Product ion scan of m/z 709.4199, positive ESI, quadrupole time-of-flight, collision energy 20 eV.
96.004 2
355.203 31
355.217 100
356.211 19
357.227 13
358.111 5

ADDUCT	[2M+H]+
FORMULA	C20H26N4O2
SMILES	COc1ccccc1C=CCNC1CCC(=O)N(C)C1c1nccn1C
